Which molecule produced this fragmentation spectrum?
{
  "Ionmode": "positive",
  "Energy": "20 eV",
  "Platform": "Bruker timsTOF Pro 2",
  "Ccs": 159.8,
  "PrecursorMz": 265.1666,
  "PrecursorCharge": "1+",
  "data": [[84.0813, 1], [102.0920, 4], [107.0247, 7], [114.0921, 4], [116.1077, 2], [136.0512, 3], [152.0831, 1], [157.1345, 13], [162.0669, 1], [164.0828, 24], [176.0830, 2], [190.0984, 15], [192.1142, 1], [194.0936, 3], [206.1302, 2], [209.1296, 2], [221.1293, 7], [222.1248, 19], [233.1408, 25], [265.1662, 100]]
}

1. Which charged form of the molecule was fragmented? [M+H]+
2. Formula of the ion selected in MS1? C13H21N4O2+
3. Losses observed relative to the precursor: CH4O (methanol) to 233.1408
4. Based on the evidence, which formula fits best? C13H20N4O2
5. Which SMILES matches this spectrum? c1ncncc1C(=O)N1CCCN(CCOC)CC1
